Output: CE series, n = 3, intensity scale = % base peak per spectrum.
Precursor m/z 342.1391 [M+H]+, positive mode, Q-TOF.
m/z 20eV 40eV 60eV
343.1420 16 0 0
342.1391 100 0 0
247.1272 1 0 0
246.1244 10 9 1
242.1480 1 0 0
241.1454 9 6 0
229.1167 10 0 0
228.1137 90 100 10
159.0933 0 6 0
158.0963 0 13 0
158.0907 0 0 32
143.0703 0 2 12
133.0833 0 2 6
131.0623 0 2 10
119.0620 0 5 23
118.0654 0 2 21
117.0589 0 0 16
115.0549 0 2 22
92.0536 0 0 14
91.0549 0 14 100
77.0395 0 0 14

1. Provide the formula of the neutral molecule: C17H19N5OS
2. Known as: N,5-dimethyl-1-[2-(propan-2-yl)phenyl]-N-(1,3-thiazol-2-yl)-1H-1,2,4-triazole-3-carboxamide
3. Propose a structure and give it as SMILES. Cc1nc(C(=O)N(C)c2nccs2)nn1-c1ccccc1C(C)C
